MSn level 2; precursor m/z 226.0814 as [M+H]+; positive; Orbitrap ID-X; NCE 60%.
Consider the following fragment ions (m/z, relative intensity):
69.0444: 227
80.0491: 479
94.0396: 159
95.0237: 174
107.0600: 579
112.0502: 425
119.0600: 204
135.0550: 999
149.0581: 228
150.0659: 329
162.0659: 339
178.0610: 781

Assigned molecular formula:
C9H11N3O4
Output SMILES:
N=c1ccn2c(n1)OC1C(O)C(CO)OC12
Which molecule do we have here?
Ancitabine
